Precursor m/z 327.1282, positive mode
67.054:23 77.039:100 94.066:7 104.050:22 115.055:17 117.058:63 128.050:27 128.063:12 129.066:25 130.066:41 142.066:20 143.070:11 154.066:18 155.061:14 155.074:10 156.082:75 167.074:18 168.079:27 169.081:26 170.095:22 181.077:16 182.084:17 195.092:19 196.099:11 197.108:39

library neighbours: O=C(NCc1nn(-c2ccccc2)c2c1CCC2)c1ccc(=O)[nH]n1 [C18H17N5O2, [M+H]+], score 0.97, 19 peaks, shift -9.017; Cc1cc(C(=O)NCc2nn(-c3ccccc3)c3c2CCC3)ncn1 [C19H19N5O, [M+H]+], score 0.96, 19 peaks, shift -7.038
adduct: [M+H]+
candidate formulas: C8H18F4N4O5 (-1.3 ppm), C17H18N4OS (+2.4 ppm), C16H23ClN2OS (-3.2 ppm), C11H20ClF5N2O (+7.6 ppm), C13H20F2O7 (+9.9 ppm); 54 CHNOPSFCl formulas within 10 ppm
formula: C17H18N4OS
diagnostic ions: 77.039 = phenyl
smiles: C1Cc2c(CSCc3noc(C)n3)nn(-c3ccccc3)c2C1
instrument: Bruker timsTOF Pro 2
collision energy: 60 eV
ccs: 175.4
